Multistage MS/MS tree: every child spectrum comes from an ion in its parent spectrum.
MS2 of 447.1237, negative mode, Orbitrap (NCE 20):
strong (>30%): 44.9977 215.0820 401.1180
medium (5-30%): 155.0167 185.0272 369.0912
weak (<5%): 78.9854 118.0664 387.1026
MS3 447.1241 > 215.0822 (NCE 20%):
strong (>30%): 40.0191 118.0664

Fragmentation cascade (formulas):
C21H23N2O7S- -(C9H12O5S)-> C12H11N2O2-
- Fragmented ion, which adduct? [M+HCOO]-
- What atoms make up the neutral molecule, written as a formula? C20H22N2O5S
- Report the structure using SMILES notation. O=S(C)(=O)c1ccc(OC)c(C(=O)NC2CCN(Cc3ccccc3)C2=O)c1
